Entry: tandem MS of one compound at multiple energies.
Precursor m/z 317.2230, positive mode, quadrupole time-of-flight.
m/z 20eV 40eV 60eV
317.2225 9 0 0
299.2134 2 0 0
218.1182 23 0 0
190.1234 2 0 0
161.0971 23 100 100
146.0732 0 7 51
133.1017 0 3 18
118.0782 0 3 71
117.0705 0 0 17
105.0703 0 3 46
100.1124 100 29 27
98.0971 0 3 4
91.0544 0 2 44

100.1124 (C6H14N+) dominates at low energy and 161.0971 (C11H13O+) at high energy.
adduct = [M+H]+
fragments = 218.1182 C13H16NO2+, 161.0971 C11H13O+, 146.0732 C10H10O+, 133.1017 C10H13+, 118.0782 C9H10+, 117.0705 C9H9+, 100.1124 C6H14N+
formula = C19H28N2O2
smiles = CC(C)(C)c1ccc(C(=O)NCC(=O)N2CCCCCC2)cc1
